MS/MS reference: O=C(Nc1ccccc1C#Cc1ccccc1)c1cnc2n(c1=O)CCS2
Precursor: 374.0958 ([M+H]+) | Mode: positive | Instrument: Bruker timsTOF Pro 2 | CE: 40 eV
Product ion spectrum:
86.0059	2
105.0341	4	C7H5O+
113.0173	10	C4H5N2S+
181.0076	100	C7H5N2O2S+
183.0048	6
272.0718	2
286.0970	5	C18H12N3O+
287.0827	3
303.0589	4
374.0961	7	C21H16N3O2S+
Collision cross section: 188.4
